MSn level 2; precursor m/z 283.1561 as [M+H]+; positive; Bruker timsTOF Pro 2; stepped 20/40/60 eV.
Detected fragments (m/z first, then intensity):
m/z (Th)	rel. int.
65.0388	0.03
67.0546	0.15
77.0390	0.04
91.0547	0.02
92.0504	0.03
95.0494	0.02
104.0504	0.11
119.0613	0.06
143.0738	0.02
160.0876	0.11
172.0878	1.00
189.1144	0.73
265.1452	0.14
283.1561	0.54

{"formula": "C16H18N4O", "smiles": "O=C(NCCc1nc(-c2ccccc2)n[nH]1)C1CC=CC1"}
